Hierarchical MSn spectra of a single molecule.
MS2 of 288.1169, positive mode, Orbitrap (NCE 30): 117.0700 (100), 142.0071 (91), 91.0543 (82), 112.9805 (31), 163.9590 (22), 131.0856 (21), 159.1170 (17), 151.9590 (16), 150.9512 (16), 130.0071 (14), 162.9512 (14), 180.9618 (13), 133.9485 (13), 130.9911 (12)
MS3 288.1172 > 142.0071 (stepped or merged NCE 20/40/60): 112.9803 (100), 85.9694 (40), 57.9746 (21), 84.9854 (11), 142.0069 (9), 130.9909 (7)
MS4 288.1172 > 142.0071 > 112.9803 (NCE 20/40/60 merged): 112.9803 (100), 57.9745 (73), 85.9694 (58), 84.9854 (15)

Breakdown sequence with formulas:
C15H18N3OS+ -(C11H14)-> C4H4N3OS+ -(CH3N)-> C3HN2OS+
- Adduct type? [M+H]+
- Composition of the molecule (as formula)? C15H17N3OS
- What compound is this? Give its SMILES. O=C(c1cnsn1)N1CCCC1CCc1ccccc1
